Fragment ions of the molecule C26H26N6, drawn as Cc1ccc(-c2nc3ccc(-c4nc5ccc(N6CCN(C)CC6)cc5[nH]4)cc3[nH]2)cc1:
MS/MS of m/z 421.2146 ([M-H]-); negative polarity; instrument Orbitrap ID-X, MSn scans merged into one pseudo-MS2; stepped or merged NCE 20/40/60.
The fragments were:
421.213	100	C26H25N6-
362.139	63	C23H16N5-
350.139	46	C22H16N5-
337.132	34	C21H15N5-
361.132	15	C23H15N5-
322.121	11	C21H14N4-
232.087	9
364.155	6	C23H18N5-
